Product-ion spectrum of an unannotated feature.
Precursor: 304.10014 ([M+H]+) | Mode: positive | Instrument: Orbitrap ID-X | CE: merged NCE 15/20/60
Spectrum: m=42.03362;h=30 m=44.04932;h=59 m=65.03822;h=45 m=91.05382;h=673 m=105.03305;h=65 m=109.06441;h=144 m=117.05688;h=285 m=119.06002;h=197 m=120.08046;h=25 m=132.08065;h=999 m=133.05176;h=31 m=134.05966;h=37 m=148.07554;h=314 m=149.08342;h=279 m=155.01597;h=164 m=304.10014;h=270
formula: C16H17NO3S
smiles: Cc1ccc(S(=O)(=O)N(C)CC(=O)c2ccccc2)cc1
